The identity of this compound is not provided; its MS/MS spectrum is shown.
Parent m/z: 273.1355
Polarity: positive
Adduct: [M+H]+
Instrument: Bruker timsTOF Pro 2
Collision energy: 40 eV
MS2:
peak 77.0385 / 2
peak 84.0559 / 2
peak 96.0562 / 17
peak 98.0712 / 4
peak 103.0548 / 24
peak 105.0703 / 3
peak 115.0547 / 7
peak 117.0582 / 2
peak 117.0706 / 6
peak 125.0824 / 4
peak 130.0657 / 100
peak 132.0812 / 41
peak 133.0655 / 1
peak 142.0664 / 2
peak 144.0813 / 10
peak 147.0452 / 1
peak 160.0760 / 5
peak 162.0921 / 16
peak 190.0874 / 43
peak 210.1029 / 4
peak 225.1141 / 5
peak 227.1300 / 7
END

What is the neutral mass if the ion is [M+H]+? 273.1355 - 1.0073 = 272.1282 Da.
Even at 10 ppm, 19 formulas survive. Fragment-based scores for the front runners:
C11H17FN4O3 -0.9 ppm, 39%
C12H21N2O3P -2.8 ppm, 31%
C14H16N4O2 +3.3 ppm, 97%
C9H17ClN8 +6.4 ppm, 37%
C11H20N4O2S -9.1 ppm, 37%
Going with C14H16N4O2 here - most fragments fit it, +3.3 ppm off, RDBE 9.
Peak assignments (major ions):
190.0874 C11H12NO2+, loss of C3H5N3
132.0812 C9H10N+, loss of C5H7N3O2
130.0657 C9H8N+, loss of C5H9N3O2
103.0548 C8H7+, loss of C6H10N4O2
96.0562 C4H6N3+, loss of C10H11NO2
Proposed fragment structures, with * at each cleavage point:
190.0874 *CN1Cc2ccccc2C(C(=O)O)C1
132.0812 *C1CN(*)Cc2ccccc21
130.0657 *C1CN(*)Cc2ccccc21
96.0562 *Cc1nc(C)n[nH]1
Note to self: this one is Cc1n[nH]c(CN2Cc3ccccc3C(C(=O)O)C2)n1, C14H16N4O2.
